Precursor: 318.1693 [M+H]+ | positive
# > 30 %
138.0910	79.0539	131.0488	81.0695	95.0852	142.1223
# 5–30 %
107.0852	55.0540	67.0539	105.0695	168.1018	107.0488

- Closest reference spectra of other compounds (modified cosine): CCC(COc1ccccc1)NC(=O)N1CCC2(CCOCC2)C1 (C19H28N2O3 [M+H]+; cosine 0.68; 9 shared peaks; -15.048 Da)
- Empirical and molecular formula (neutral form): C18H23NO4
- Can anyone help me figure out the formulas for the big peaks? 138.0910 C8H12NO+; 131.0488 C9H7O+; 79.0539 C6H7+
- Moieties: carboxylic acid, amide, benzene ring, pyrrolidine
- Structure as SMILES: O=C(O)C(CC(=O)N1CCC2(CCOCC2)C1)c1ccccc1
- Instrument: Orbitrap ID-X
- CE: NCE 60
